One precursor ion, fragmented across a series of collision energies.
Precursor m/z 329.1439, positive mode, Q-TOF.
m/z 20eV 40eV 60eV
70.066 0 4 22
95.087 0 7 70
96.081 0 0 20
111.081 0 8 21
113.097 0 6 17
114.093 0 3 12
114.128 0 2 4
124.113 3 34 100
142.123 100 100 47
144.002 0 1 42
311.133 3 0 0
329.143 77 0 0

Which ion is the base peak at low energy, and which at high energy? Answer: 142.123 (C8H16NO+) and 124.113 (C8H14N+), respectively.
Precursor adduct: [M+H]+
Which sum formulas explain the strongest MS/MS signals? 144.002 C6H4ClFN+; 142.123 C8H16NO+; 124.113 C8H14N+; 114.093 C6H12NO+; 113.097 C7H13O+; 111.081 C7H11O+; 96.081 C6H10N+; 95.087 C7H11+
Based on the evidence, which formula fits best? C16H22ClFN2O2
SMILES: CCC1(CO)CCCN1CCC(=O)Nc1ccc(Cl)cc1F
